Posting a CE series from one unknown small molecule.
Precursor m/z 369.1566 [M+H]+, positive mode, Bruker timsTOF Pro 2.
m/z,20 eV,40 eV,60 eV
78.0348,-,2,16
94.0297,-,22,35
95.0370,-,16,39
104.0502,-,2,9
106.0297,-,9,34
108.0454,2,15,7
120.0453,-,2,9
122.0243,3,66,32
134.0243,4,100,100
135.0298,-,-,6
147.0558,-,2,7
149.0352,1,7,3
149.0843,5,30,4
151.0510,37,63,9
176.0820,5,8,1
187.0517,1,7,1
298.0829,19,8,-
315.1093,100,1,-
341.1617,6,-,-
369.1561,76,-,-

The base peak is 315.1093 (C15H15N4O4+) when the collision energy is low and 134.0243 (C7H4NO2+) when it is high.
Formula: C19H20N4O4
Smiles: C1(Oc2cc(C(=O)N3CC4CC3C4c3ocnc3C(N)=O)ccn2)CCC1
